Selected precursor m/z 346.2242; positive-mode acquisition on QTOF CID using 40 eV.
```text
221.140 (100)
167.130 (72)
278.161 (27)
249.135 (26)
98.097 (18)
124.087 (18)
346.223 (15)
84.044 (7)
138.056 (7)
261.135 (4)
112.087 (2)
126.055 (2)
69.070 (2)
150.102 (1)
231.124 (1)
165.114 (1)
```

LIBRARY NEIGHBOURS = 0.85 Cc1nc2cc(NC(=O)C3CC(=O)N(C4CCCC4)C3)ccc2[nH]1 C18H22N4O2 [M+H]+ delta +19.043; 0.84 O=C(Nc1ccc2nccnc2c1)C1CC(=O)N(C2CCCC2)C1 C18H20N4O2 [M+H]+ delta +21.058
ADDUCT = [M+H]+
FORMULA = C18H27N5O2
PRECURSOR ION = C18H28N5O2+
FRAGMENTS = 278.161 C13H20N5O2+; 221.140 C11H17N4O+; 167.130 C8H15N4+
GROUPS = amide, lactam
NAME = 1-cyclopentyl-4-[3-(propan-2-yl)-5H,6H,7H,8H-[1,2,4]triazolo[4,3-a]pyrazine-7-carbonyl]pyrrolidin-2-one
SMILES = C1(N2CC(C(=O)N3CCn4c(nnc4C(C)C)C3)CC2=O)CCCC1
